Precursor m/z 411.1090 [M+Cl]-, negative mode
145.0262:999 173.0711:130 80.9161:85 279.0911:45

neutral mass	376.1399
formula	C20H19F3N2O2
smiles	CCC(=O)N1CCCc2ccc(NC(=O)c3ccccc3C(F)(F)F)cc21
name	N-(1-propanoyl-1,2,3,4-tetrahydroquinolin-7-yl)-2-(trifluoromethyl)benzamide
instrument	Orbitrap ID-X
collision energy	60% (normalized)
